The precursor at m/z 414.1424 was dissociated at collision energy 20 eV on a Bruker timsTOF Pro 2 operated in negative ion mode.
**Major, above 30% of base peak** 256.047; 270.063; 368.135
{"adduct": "[M+HCOO]-", "formula": "C18H19N5O4", "fragments": "368.135 C18H18N5O4-, 270.063 C12H8N5O3-, 256.047 C11H6N5O3-", "smiles": "O=c1c2cnn(-c3ccccc3[N+](=O)[O-])c2ncn1CC1(O)CCCCC1"}
